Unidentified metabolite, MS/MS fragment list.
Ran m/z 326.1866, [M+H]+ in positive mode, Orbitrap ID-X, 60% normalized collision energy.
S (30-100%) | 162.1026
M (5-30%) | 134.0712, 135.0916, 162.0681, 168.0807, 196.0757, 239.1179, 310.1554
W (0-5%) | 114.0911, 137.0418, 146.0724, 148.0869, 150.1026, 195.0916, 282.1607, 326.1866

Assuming [M+H]+, what neutral mass results? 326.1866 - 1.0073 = 325.1793 Da.
Within 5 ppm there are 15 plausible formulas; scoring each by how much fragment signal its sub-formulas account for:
C19H23N3O2 +0.9 ppm, 96%
C12H23N9S -1.2 ppm, 70%
C16H24FN3O3 -2.6 ppm, 69%
C14H24ClN7 +3.5 ppm, 72%
Taking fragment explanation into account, C19H23N3O2 ranks highest (+0.9 ppm; RDBE 10).
Major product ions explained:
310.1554 C18H20N3O2+, loss of CH4
162.1026 C9H12N3+, loss of C10H12O2
162.0681 C10H10O2+, loss of C9H14N3
150.1026 C8H12N3+, loss of C11H12O2
148.0869 C8H10N3+, loss of C11H14O2
135.0916 C8H11N2+, loss of C11H13NO2
134.0712 C7H8N3+, loss of C12H16O2
Bond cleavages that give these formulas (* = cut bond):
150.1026 *N(*)c1ncnc2c1CCCC2
148.0869 *N(*)c1ncnc2c1CCCC2
135.0916 *c1ncnc2c1CCCC2
Everything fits 4-(6,7-dimethoxy-1,2,3,4-tetrahydroisoquinolin-2-yl)-5,6,7,8-tetrahydroquinazoline, C19H23N3O2, SMILES COc1cc2c(cc1OC)CN(c1ncnc3c1CCCC3)CC2.
